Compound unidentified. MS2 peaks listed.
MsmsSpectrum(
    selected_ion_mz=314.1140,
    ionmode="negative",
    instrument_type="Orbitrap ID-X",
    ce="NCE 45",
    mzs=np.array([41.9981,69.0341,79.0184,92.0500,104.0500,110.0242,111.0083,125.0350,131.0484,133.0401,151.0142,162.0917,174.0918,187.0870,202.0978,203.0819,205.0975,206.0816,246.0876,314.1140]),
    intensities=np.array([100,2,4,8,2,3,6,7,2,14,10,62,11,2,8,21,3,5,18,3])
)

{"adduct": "[M-H]-", "neutral_mass": "315.1219", "precursor_ion": "C16H16N3O4-", "fragments": "203.0819 C11H11N2O2-; 162.0917 C10H12NO-; 41.9981 CNO-", "diagnostic_ions": "41.9981 = cyanate", "formula": "C16H17N3O4", "rdbe": "10", "groups": "amide; benzene ring; furan", "smiles": "CCCC(=O)Nc1ccc(C(=O)NNC(=O)c2ccco2)cc1", "name": "N-(4-{[2-(2-furoyl)hydrazino]carbonyl}phenyl)butanamide"}
